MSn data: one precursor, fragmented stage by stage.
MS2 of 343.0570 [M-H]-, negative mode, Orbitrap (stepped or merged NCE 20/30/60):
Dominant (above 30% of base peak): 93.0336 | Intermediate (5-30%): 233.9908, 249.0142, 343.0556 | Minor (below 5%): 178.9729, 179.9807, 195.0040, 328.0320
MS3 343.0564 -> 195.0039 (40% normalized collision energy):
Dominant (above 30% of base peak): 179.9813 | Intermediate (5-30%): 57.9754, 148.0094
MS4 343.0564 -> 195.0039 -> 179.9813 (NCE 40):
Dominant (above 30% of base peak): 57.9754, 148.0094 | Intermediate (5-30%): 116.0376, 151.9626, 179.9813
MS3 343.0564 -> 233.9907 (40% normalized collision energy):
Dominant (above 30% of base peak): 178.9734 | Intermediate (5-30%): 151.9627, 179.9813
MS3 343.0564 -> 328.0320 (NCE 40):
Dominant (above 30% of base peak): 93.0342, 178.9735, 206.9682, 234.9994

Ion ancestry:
C17H15N2O2S2- -(CH3)-> C16H12N2O2S2-
1. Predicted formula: C17H16N2O2S2
2. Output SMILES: CSc1ccc2nc(NC(=O)CCOc3ccccc3)sc2c1
